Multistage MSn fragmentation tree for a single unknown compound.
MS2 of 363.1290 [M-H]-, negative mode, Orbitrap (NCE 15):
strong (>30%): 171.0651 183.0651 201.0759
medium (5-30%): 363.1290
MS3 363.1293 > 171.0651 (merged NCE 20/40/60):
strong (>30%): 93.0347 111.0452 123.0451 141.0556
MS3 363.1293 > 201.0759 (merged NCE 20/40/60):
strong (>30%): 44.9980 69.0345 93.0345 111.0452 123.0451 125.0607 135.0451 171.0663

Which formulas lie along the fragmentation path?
C15H23O10- -(C7H12O6)-> C8H11O4-
C15H23O10- -(C6H10O5)-> C9H13O5-
FORMULA	C15H24O10
NAME	Dihydrocatalpol
SMILES	OCC1OC(OC2OCCC3C(O)C4OC4(CO)C23)C(O)C(O)C1O
